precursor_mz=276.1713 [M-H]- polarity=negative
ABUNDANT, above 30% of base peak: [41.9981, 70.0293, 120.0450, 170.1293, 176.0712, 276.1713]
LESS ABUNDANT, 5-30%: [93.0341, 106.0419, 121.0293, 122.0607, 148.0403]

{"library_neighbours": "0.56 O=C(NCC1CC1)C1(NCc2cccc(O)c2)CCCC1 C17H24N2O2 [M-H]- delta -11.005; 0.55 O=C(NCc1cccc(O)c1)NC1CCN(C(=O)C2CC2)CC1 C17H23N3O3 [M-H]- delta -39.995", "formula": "C15H23N3O2", "fragments": "176.0712 C10H10NO2-, 170.1293 C8H16N3O-, 120.0450 C7H6NO-, 70.0293 C3H4NO-, 41.9981 CNO-", "diagnostic_ions": "41.9981 = cyanate", "smiles": "c1cc(O)cc(CNC(=O)C(C)N2CCN(C)CC2)c1", "instrument": "Orbitrap ID-X", "collision_energy": "45% (normalized)"}
